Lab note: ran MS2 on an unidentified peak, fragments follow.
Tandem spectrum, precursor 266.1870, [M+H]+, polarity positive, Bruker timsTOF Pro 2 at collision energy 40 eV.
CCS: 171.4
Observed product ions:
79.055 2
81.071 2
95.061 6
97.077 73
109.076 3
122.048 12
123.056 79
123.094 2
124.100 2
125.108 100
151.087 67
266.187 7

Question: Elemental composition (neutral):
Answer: C14H23N3O2
Question: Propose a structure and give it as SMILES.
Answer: CCn1nc(C)c(C(=O)NCC2CCOCC2)c1C
